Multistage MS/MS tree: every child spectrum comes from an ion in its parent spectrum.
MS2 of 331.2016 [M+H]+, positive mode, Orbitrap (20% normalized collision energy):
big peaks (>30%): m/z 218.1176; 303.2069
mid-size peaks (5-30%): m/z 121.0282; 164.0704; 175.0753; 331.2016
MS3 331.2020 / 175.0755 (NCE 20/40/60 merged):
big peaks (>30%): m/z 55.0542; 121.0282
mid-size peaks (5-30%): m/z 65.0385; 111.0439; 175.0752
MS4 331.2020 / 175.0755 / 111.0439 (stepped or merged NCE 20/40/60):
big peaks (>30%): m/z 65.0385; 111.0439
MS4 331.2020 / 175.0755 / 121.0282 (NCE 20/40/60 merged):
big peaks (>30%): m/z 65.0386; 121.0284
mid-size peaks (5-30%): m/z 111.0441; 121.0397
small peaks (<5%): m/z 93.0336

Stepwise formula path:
C19H27N2O3+, minus C8H16N2O gives C11H11O2+, minus C4H6 gives C7H5O2+
Formula: C19H26N2O3
Smiles: CC(C)CC1C(=O)NCCN1C(=O)c1ccc(OCC2CC2)cc1
